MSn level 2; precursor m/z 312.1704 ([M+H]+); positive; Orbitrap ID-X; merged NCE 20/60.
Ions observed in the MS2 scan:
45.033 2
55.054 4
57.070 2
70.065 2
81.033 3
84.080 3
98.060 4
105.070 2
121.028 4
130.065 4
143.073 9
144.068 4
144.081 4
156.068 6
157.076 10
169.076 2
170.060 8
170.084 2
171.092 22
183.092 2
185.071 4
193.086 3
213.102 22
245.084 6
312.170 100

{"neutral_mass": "311.1634", "formula": "C18H21N3O2", "rdbe": "10", "groups": "amide; benzene ring; pyridine; morpholine; pyrrolidine", "smiles": "O=C(C1CN(c2ccnc3ccccc23)CCO1)N1CCCC1"}
